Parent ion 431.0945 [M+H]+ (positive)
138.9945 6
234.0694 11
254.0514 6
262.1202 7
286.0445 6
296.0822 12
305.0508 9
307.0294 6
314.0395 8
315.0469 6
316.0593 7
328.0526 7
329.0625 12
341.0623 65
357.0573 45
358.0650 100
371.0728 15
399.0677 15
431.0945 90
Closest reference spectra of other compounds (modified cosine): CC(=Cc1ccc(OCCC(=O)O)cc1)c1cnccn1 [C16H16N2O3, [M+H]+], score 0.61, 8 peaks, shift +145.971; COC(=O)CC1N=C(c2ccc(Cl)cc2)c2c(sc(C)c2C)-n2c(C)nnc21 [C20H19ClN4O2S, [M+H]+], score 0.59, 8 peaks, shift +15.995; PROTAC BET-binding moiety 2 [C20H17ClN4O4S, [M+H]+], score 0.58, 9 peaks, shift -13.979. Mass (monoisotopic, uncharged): 430.0866. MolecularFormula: C20H19ClN4O3S. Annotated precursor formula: C20H20ClN4O3S+. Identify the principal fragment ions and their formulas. 399.0677 C19H16ClN4O2S+, 371.0728 C18H16ClN4OS+, 357.0573 C17H14ClN4OS+, 341.0623 C17H14ClN4S+, 329.0625 C16H14ClN4S+, 314.0395 C17H13ClNOS+, 286.0445 C16H13ClNS+, 234.0694 C11H12N3OS+. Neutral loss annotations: CH4O (methanol) to 399.0677. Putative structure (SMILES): COC(=O)CC1N=C(c2ccc(Cl)cc2)c2c(sc(CO)c2C)-n2c(C)nnc21. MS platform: Orbitrap ID-X. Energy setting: NCE 20/45/60 merged.
